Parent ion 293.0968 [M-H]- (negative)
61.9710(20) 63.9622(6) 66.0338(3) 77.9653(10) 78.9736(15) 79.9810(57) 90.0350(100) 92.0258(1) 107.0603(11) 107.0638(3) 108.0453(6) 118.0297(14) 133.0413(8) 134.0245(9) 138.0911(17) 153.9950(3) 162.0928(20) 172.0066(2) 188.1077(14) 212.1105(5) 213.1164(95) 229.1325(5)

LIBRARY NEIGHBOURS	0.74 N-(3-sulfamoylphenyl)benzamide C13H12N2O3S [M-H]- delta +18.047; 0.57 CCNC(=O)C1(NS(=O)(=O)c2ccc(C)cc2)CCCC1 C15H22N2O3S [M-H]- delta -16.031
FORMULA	C14H18N2O3S
SMILES	O=S(N)(=O)c1cccc(NC(=O)C23CCC(CC2)C3)c1
INSTRUMENT	Bruker timsTOF Pro 2
COLLISION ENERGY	60 eV
CCS	173.5
